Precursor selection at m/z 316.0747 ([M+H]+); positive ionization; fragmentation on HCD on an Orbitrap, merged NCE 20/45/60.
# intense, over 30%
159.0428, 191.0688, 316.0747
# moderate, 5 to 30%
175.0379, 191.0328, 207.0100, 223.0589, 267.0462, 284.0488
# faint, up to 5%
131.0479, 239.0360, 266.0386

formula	C15H13N3O3S
fragments	284.0488 C14H10N3O2S+, 267.0462 C14H9N3OS+, 266.0386 C14H8N3OS+, 191.0688 C9H9N3O2+, 159.0428 C8H5N3O+
neutral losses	CH4O (methanol) to 284.0488
smiles	COC(=O)Nc1nc2ccc([S+]([O-])c3ccccc3)cc2[nH]1
